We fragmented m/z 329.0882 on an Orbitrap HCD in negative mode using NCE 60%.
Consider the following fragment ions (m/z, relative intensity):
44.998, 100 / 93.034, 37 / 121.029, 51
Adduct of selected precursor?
[M+HCOO]-
Which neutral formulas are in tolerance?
C13H16O7 (+1.4 ppm), C14H20O2S2 (-1.7 ppm), C13H20Cl2F2 (-3.6 ppm); 16 CHNOPSFCl formulas within 5 ppm
Give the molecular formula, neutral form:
C13H16O7
Label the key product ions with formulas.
44.998 CHO2-
Groups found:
aldehyde; alcohol; glycoside; benzene ring
What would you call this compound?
Helicin
Identify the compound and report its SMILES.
O=Cc1ccccc1OC1OC(CO)C(O)C(O)C1O
Known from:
Crepis foetida
